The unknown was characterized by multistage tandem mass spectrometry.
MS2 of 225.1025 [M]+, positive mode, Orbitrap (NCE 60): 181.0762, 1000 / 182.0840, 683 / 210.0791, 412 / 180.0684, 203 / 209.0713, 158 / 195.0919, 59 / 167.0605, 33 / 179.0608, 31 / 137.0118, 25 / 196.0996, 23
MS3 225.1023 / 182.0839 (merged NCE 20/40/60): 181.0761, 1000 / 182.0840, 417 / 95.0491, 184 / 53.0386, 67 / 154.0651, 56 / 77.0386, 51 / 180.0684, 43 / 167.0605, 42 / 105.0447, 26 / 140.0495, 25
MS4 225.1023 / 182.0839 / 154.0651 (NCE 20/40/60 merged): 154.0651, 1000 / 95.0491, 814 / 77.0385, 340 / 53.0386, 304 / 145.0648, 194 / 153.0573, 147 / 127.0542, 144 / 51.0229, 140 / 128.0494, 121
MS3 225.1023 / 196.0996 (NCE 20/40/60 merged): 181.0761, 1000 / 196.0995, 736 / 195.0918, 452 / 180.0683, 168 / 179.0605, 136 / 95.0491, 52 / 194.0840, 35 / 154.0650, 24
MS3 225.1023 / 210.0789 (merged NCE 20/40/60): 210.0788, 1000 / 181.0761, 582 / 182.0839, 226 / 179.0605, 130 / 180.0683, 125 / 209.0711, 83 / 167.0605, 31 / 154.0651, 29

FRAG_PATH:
C14H13N2O+, minus C2H3O gives C12H10N2+, minus CH2N gives C11H8N+
C14H13N2O+, minus CHO gives C13H12N2+
C14H13N2O+, minus CH3 gives C13H10N2O+
FORMULA: C14H13N2O+
SMILES: COc1cccc2c1nc1ccccc1[n+]2C
NAME: 1-methoxy-5-methylphenazin-5-ium
